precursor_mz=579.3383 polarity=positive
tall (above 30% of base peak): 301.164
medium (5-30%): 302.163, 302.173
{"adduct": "[2M+Na]+", "formula": "C14H22N4O2", "fragments": "301.164 C14H22N4NaO2+", "instrument": "Bruker timsTOF Pro 2", "collision_energy": "40 eV", "ccs": "242.8"}
